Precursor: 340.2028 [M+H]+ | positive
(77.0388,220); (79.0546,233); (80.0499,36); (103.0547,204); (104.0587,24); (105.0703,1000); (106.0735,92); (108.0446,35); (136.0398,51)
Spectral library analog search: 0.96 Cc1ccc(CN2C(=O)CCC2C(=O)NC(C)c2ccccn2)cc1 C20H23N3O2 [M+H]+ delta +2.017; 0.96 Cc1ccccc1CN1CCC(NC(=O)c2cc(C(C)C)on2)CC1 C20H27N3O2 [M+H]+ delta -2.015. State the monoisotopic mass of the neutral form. 339.1947. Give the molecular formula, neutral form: C20H25N3O2. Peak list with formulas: 136.0398 C7H6NO2+, 105.0703 C8H9+, 103.0547 C8H7+, 79.0546 C6H7+, 77.0388 C6H5+. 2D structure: Cn1ccc(C(=O)NC2CCN(CCc3ccccc3)CC2)cc1=O. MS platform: Bruker timsTOF Pro 2. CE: 60 eV. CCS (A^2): 184.6.
